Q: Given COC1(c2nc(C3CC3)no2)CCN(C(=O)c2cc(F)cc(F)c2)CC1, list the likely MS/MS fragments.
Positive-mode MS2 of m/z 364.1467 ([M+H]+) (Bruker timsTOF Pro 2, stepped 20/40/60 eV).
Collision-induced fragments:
Peak: 141.016, Intensity: 1000 "C7H3F2O+"; Peak: 332.121, Intensity: 714 "C17H16F2N3O2+"; Peak: 113.020, Intensity: 298 "C6H3F2+"; Peak: 222.073, Intensity: 84 "C12H10F2NO+"; Peak: 250.069, Intensity: 70; Peak: 254.100, Intensity: 57 "C13H14F2NO2+"; Peak: 364.148, Intensity: 53 "C18H20F2N3O3+"
